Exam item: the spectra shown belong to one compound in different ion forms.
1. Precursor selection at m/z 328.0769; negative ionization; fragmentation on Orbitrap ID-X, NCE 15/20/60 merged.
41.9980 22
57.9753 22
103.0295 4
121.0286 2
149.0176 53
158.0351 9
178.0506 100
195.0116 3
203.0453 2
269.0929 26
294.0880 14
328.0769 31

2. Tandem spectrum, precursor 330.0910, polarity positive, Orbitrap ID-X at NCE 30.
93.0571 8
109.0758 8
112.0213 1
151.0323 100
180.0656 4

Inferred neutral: 329.0842 from 328.0769 as [M-H]-, 329.0837 from 330.0910 as [M+H]+
Empirical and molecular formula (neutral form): C16H15N3O3S. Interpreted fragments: from the [M+H]+ precursor, 180.0656 C9H10NO3+; 151.0323 C7H7N2S+; 109.0758 C6H9N2+; 93.0571 C6H7N+. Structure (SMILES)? c1ccc(C(=O)NC(=S)NCc2cccnc2)cc1C(=O)OC.
